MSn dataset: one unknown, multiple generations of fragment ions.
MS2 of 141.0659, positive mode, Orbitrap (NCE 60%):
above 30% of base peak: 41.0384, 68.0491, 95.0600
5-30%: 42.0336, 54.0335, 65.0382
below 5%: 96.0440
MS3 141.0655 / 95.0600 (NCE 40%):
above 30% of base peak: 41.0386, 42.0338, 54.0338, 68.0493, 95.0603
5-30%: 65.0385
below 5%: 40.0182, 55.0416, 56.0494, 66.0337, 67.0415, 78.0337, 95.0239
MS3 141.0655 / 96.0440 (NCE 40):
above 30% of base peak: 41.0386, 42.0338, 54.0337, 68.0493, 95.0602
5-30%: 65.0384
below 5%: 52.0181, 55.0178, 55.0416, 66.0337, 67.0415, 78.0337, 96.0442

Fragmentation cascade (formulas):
C6H9N2O2+, minus CH2O2 gives C5H7N2+
C6H9N2O2+, minus CH3NO gives C5H6NO+
Adduct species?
[M+H]+
Q: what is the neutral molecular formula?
C6H8N2O2
Connectivity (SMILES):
Cc1cnn(CC(=O)O)c1
Compound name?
2-(4-methyl-1H-pyrazol-1-yl)acetic acid
